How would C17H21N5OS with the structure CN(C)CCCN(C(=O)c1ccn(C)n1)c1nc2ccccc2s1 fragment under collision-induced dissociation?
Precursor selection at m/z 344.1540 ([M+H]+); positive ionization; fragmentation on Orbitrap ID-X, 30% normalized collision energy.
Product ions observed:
299.096, int 100 (C15H15N4OS+) / 109.039, int 63 / 127.050, int 27 / 86.096, int 22 / 191.063, int 20 / 180.114, int 18 (C9H14N3O+) / 344.152, int 10 / 84.080, int 8 / 151.075, int 8 (C7H9N3O+) / 199.042, int 3 / 58.065, int 2 (C3H8N+) / 191.016, int 2
